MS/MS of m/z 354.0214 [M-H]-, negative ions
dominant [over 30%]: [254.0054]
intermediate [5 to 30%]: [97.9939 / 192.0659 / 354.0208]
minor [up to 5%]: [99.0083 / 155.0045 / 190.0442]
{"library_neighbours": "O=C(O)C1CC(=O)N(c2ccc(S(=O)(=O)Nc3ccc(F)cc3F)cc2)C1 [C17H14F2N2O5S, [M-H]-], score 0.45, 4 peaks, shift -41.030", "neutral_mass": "355.0297", "formula": "C13H13N3O5S2", "fragments": "254.0054 C9H8N3O2S2-, 192.0659 C10H10NO3-, 97.9939 C3H2N2S-", "class": "Benzenoids > Benzene and substituted derivatives > Benzenesulfonamides", "name": "succinylsulfathiazole", "smiles": "O=C(O)CCC(=O)Nc1ccc(S(=O)(=O)Nc2nccs2)cc1", "instrument": "Orbitrap ID-X", "collision_energy": "20% (normalized)"}
